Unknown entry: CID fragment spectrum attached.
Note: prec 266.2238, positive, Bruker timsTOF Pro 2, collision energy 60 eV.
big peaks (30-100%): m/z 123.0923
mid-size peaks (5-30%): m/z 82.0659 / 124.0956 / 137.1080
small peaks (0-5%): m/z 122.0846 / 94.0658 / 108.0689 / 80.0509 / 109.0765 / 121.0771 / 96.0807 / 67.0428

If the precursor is [M+H]+, then M = 266.2238 - 1.0073 = 265.2165 Da.
Mass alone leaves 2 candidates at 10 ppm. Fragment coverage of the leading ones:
C12H28FN3O2 -0.1 ppm, 1%
C15H27N3O +4.2 ppm, 95%
Taking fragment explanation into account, C15H27N3O ranks highest (+4.2 ppm; RDBE 4).
Product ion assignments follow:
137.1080 C8H13N2+, loss of C7H15NO
123.0923 C7H11N2+, loss of C8H17NO
82.0659 C5H8N+, loss of C10H20N2O
Assign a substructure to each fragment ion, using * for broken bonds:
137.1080 *CCc1c(C)nn(C)c1C
123.0923 *Cc1c(C)nn(C)c1C
Hence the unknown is CCCN(CCC)C(=O)CCc1c(C)nn(C)c1C, corresponding to C15H27N3O.
